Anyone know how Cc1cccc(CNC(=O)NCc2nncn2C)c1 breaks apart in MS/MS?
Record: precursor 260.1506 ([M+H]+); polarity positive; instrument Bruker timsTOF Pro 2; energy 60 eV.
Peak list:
tall (30-100%): 84.0559 [C3H6N3+], 96.0559 [C4H6N3+], 105.0701 [C8H9+]. medium (5-30%): 69.0447 [C3H5N2+], 77.0390 [C6H5+], 79.0548 [C6H7+], 103.0540 [C8H7+].
